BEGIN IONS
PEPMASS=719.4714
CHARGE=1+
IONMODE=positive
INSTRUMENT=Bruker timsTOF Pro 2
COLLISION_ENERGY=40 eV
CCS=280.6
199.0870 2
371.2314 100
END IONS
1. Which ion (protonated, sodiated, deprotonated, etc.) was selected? [2M+Na]+
2. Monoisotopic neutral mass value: 348.2413
3. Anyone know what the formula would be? C20H32N2O3
4. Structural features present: amide; alcohol; aniline nitrogen; benzene ring
5. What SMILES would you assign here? Cc1c(NC(C)C(C)C)cccc1C(=O)NCC(O)C1CCOCC1
